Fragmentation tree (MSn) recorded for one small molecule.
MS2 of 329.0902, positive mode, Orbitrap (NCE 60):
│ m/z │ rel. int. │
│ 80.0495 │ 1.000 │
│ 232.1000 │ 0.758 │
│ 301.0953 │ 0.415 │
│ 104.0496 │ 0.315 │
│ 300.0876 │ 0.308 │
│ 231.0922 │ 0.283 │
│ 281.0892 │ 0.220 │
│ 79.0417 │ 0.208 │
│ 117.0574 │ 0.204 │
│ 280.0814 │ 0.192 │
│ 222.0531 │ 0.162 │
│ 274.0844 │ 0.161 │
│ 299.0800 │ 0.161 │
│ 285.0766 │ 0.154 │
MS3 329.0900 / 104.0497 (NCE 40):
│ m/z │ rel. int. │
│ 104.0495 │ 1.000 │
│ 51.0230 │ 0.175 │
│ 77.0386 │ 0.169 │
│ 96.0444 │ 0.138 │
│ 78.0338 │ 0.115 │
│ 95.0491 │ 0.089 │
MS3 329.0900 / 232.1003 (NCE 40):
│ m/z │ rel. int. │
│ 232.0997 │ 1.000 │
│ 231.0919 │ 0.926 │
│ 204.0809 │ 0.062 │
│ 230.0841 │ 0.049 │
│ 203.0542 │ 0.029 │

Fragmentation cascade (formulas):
C18H12F3N2O+, minus C11H6F3NO gives C7H6N+
C18H12F3N2O+, minus C2F3O gives C16H12N2+
ADDUCT: [M+H]+
FORMULA: C18H11F3N2O
SMILES: O=C(C=Cc1ccc2ccc(C(F)(F)F)cc2n1)c1ccncc1
